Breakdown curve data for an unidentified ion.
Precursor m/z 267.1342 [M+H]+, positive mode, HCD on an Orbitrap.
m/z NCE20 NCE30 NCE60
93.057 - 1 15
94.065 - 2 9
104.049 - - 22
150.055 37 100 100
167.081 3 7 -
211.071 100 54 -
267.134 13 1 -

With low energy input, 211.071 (C9H11N2O4+) is the prominent product ion; with high energy input, 150.055 (C8H8NO2+) is.
fragments	211.071 C9H11N2O4+, 150.055 C8H8NO2+, 104.049 C7H6N+, 93.057 C6H7N+
formula	C13H18N2O4
smiles	CC(C)(C)OC(=O)NC(Cc1ccncc1)C(=O)O
